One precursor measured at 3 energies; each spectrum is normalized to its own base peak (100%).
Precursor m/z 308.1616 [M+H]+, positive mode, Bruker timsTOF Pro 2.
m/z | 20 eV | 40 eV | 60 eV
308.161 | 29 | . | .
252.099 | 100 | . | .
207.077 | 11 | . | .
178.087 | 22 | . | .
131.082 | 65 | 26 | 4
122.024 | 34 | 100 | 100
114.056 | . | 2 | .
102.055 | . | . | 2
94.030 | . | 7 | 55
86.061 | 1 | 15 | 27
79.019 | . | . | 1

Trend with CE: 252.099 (C11H14N3O4+) dominant early, 122.024 (C6H4NO2+) dominant late.
Which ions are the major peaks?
252.099 C11H14N3O4+; 207.077 C10H11N2O3+; 178.087 C10H12NO2+; 131.082 C5H11N2O2+; 122.024 C6H4NO2+; 94.030 C5H4NO+; 86.061 C4H8NO+
Which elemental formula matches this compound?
C15H21N3O4
Write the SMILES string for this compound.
CC(C)COc1ccc(C(=O)N2CCOC(C(N)=O)C2)cn1
